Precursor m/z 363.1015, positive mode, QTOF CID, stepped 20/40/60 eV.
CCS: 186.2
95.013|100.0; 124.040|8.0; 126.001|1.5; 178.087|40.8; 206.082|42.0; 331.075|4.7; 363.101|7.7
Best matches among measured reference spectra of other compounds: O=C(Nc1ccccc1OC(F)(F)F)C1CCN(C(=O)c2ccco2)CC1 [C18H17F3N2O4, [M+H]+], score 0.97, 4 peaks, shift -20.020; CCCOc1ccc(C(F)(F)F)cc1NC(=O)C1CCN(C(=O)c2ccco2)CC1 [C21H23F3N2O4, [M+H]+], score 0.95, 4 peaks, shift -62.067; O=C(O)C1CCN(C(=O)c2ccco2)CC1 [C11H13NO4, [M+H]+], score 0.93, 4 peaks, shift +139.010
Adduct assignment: [M+H]+
Formula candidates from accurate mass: C17H18N2O5S (+1.6 ppm), C17H18F4O2S (-5.9 ppm), C9H21Cl2FN8S (-7.9 ppm); 125 CHNOPSFCl formulas within 10 ppm
Which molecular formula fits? C17H18N2O5S
Any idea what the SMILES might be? COC(=O)c1sccc1NC(=O)C1CCN(C(=O)c2ccco2)CC1
